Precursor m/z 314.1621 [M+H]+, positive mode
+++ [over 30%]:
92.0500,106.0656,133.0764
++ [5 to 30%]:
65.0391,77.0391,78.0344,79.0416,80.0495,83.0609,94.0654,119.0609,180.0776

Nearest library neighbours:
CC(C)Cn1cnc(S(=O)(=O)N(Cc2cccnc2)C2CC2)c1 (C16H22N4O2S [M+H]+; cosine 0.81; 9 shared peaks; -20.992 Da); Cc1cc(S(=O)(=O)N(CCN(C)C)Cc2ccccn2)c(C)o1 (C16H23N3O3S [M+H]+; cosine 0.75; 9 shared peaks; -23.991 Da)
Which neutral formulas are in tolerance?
C8H21ClFN9O (+2.1 ppm), C16H19N5O2 (+3.0 ppm), C13H29ClNO3P (-8.1 ppm); 27 CHNOPSFCl formulas within 10 ppm
What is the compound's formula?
C16H19N5O2
Identify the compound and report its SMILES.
COC(=O)c1ccc(N2CCN(Cc3cccnc3)CC2)nn1
What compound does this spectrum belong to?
methyl 6-{4-[(pyridin-3-yl)methyl]piperazin-1-yl}pyridazine-3-carboxylate
Instrument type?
Bruker timsTOF Pro 2
Collision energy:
60 eV
CCS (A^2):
166.0
